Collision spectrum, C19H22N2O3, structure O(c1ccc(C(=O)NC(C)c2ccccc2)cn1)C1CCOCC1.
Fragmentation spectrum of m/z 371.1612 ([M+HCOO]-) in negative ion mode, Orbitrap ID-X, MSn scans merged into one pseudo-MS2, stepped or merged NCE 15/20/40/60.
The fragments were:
strong, 30-100%: [325.155 [C19H21N2O3-], 44.998, 94.030 [C5H4NO-]]
medium, 5-30%: [76.019 [C5H2N-], 93.022 [C5H3NO-], 101.061 [C5H9O2-]]
weak, 0-5%: [178.087 [C10H12NO2-], 41.998 [CNO-], 225.067 [C13H9N2O2-], 118.066 [C8H8N-], 146.061 [C9H8NO-], 241.098 [C14H13N2O2-], 40.019 [C2H2N-]]
